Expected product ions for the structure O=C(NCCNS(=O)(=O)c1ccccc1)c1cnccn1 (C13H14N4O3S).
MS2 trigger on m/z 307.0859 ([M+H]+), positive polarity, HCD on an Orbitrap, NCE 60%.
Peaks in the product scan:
97.0394   100%
106.0397   77% <C5H4N3+>
95.0489   67%
125.0344   47%
150.0662   40% <C7H8N3O+>
45.0333   36%
105.0445   26%
44.0493   13% <C2H6N+>
